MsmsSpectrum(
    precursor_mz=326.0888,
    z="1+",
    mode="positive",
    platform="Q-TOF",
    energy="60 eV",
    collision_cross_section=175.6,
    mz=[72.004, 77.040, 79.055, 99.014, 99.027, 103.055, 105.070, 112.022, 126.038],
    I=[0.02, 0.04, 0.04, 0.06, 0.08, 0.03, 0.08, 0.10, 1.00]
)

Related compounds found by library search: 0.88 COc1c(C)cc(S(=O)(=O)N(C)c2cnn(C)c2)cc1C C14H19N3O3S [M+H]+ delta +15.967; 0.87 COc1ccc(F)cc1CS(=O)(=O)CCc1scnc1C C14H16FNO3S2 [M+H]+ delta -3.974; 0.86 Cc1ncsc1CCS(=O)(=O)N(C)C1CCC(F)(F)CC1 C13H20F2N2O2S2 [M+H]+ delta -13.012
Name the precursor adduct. [M+H]+
Formulas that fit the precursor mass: C10H14F3N5O2S (-1.6 ppm), C15H19NO3S2 (+2.7 ppm), C14H16ClN3O4 (-4.3 ppm), C7H16Cl2F3N7 (+5.8 ppm); 64 CHNOPSFCl formulas within 10 ppm
Formula: C15H19NO3S2
Fragment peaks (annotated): 126.038 C6H8NS+, 112.022 C5H6NS+, 105.070 C8H9+
Candidate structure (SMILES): COc1ccc(C)cc1CS(=O)(=O)CCc1scnc1C
